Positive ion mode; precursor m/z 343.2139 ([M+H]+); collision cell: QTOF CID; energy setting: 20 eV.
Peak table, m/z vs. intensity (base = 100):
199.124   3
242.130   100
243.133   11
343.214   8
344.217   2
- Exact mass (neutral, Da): 342.2056
- What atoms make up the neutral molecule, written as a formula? C19H26N4O2
- Which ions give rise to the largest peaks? 242.130 C14H16N3O+
- How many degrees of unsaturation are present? 9
- Does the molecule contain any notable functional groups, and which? urea, benzene ring, morpholine, imidazole
- Assigned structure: CC1COCCN1C(=O)NCc1nccn1CCCc1ccccc1
